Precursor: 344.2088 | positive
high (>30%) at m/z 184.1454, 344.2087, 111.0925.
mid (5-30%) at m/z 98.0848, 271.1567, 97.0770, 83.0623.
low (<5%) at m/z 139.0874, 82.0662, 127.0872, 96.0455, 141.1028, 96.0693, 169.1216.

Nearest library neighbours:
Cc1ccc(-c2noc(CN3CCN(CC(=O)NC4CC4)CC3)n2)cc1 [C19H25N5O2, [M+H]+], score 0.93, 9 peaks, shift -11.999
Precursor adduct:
[M+H]+
If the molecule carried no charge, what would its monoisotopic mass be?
343.2008
Molecular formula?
C18H25N5O2
Output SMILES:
CN(C)C(=O)CN1CCN(Cc2nnc(Cc3ccccc3)o2)CC1
MS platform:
Bruker timsTOF Pro 2
Energy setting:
stepped 20/40/60 eV
CCS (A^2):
189.5
